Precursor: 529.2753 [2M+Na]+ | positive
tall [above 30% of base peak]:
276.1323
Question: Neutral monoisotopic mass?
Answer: 253.1426
Question: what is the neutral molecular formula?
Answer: C12H19N3O3
Question: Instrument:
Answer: Bruker timsTOF Pro 2
Question: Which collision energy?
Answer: 20/40/60 eV combined
Question: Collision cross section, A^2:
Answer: 228.3
